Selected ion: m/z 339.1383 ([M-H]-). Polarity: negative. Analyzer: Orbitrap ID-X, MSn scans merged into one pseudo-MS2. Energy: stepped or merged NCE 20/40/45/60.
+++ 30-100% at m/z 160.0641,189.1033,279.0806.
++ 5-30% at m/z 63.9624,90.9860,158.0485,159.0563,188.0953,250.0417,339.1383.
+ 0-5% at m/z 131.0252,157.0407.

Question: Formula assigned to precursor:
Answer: C16H23N2O4S-
Question: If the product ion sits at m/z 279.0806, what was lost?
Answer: C3H8O
Question: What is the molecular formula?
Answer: C16H24N2O4S
Question: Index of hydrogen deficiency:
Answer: 6
Question: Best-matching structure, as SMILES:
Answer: CCN1C(=O)CCc2cc(NS(=O)(=O)CCOC(C)C)ccc21
